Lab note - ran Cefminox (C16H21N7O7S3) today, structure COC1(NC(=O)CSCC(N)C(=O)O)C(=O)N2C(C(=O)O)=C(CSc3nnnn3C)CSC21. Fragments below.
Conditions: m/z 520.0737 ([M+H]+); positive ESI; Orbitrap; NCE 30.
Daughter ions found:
strong (>30%): 161.038 [C5H9N2O2S+] 215.048 [C8H11N2O3S+] 243.043 [C9H11N2O4S+]
medium (5-30%): 112.022 [C5H6NS+] 115.032 [C4H7N2S+] 158.027 [C6H8NO2S+] 162.022 [C5H8NO3S+] 171.059 197.038 [C8H9N2O2S+] 199.054 [C8H11N2O2S+] 203.049 [C7H11N2O3S+] 247.038 [C8H11N2O5S+]
